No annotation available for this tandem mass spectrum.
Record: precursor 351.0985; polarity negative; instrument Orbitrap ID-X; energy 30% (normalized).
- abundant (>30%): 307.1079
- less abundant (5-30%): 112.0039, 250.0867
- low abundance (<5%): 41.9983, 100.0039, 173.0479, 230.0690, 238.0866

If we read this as [M-H]-, the neutral should be 351.0985 + 1.0073 = 352.1058 Da.
Got 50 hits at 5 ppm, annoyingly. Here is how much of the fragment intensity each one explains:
C17H18F2N2O2S +0.2 ppm, 100%
C19H16N2O5 -0.4 ppm, 100%
C10H18FN6O5P -0.7 ppm, 100%
C14H17ClN6O3 +2.0 ppm, 100%
Fragment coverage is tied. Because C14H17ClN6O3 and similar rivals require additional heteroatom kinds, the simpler C19H16N2O5 is chosen (-0.4 ppm; RDBE 13).
Fragment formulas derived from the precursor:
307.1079 C18H15N2O3-, loss of carbon dioxide (CO2)
250.0867 C16H12NO2-, loss of C3H3NO3
100.0039 C3H2NO3-, loss of C16H13NO2
Suggested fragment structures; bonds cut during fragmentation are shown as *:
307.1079 *CNC(=O)c1nc(C)c2cc(Oc3ccccc3)ccc2c1O
250.0867 *c1nc(C)c2cc(Oc3ccccc3)ccc2c1O
100.0039 *C(=O)NCC(=O)O
Assigned: Roxadustat / C19H16N2O5 / c1(Oc2ccccc2)ccc2c(O)c(C(=O)NCC(=O)O)nc(C)c2c1
Classification: Organic acids and derivatives > Carboxylic acids and derivatives > Amino acids, peptides, and analogues
